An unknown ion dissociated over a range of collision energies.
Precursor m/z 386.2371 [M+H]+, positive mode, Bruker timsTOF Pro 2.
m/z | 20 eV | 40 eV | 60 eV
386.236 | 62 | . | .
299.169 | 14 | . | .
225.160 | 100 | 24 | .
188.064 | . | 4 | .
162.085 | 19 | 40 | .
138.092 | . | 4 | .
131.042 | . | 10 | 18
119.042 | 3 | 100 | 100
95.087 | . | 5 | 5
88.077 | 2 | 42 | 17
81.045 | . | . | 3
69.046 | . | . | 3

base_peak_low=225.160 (C12H21N2O2+); base_peak_high=119.042 (C4H5F2N2+)
Fragments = 299.169 C14H21F2N4O+, 225.160 C12H21N2O2+, 162.085 C6H10F2N3+, 131.042 C5H5F2N2+, 119.042 C4H5F2N2+, 88.077 C4H10NO+
Formula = C18H29F2N5O2
Smiles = CN(Cc1nccn1C(F)F)C(=O)NCC1(N2CCOCC2)CCCCC1
Name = 3-{[1-(difluoromethyl)-1H-imidazol-2-yl]methyl}-3-methyl-1-{[1-(morpholin-4-yl)cyclohexyl]methyl}urea
